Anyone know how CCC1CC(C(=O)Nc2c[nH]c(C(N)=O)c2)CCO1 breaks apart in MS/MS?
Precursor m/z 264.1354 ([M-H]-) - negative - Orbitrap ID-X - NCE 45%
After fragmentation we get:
strong (>30%): 81.0452 41.9981 221.1288
medium (5-30%): 107.0245 64.0189 139.0762 264.1344
